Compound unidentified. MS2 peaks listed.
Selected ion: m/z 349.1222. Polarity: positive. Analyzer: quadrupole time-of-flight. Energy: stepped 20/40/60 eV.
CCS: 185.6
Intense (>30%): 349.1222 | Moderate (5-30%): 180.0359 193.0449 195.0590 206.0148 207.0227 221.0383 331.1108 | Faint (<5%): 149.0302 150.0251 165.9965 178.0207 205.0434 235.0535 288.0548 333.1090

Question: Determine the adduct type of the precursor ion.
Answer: [M+H]+
Question: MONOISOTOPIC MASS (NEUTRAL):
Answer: 348.1144
Question: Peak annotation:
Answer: 331.1108 C17H19N2O3S+, 235.0535 C11H11N2O2S+, 221.0383 C10H9N2O2S+, 206.0148 C9H6N2O2S+, 195.0590 C9H11N2OS+, 193.0449 C9H9N2OS+, 180.0359 C8H8N2OS+
Question: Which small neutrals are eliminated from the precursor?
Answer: H2O (water) to 331.1108
Question: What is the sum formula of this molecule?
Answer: C17H20N2O4S
Question: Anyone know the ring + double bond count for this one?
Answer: 9
Question: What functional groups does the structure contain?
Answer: carboxylic acid, amide, methoxy, benzene ring, thiazole
Question: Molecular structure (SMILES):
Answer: COc1cc2nc(C)sc2cc1NC(=O)CC1(C(=O)O)CCCC1
